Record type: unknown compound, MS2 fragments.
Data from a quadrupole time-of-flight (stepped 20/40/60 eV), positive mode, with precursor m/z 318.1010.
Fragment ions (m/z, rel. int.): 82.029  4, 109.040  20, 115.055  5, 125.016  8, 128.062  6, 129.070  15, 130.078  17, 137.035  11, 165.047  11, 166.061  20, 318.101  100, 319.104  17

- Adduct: [M+H]+
- Give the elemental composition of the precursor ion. C16H17ClN3O2+
- Interpreted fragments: 166.061 C7H8N3O2+; 165.047 C10H10Cl+; 137.035 C6H5N2O2+; 130.078 C10H10+; 129.070 C10H9+; 128.062 C10H8+; 125.016 C7H6Cl+; 109.040 C5H5N2O+
- The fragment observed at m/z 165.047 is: C10H10Cl+
- Which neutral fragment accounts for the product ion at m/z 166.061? C9H9Cl
- Determine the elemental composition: C16H16ClN3O2
- Canonical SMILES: N1(C(=O)c2cc(OC)ncn2)CCC(c2cccc(Cl)c2)C1
